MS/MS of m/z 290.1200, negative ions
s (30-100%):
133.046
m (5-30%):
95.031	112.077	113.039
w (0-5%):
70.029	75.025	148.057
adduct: [M-H]-
formula: C16H18FNO3
precursor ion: C16H17FNO3-
smiles: O=C(O)C1CCC(C(=O)NC2CCc3c(F)cccc32)C1
instrument: Bruker timsTOF Pro 2
collision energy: 60 eV
ccs: 169.8
